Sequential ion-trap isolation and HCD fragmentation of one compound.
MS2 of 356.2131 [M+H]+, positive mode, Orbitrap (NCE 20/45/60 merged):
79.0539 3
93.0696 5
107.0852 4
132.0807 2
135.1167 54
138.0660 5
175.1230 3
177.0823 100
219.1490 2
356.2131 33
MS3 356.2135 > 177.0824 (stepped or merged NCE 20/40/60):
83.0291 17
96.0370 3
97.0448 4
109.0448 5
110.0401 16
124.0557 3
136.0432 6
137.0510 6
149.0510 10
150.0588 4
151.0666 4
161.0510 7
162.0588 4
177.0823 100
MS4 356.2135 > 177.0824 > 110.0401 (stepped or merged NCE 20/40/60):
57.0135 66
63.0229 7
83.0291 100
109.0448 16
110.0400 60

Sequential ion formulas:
C21H27FN3O+ -(C11H17NO)-> C10H10FN2+
Formula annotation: C21H26FN3O. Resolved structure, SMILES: n1(C)c(CCNC(=O)C23CC4CC(CC(C4)C2)C3)nc2ccc(F)cc21.
